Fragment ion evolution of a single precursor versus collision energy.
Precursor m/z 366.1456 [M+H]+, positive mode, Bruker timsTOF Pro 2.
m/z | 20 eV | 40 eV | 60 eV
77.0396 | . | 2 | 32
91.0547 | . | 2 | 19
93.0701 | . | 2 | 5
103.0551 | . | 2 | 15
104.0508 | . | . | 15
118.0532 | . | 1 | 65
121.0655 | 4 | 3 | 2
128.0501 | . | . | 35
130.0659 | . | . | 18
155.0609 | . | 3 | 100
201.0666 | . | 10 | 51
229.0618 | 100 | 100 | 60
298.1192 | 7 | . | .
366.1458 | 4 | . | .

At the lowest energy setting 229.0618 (C12H9N2O3+) is the base peak; at the highest, 155.0609 (C10H7N2+) is.
fragments	229.0618 C12H9N2O3+; 201.0666 C11H9N2O2+; 155.0609 C10H7N2+; 130.0659 C9H8N+; 128.0501 C9H6N+; 104.0508 C7H6N+; 103.0551 C8H7+; 91.0547 C7H7+
formula	C20H19N3O4
smiles	Cc1c(C(=O)O)cnn1-c1ccc(C(=O)N2CCCC2c2ccco2)cc1
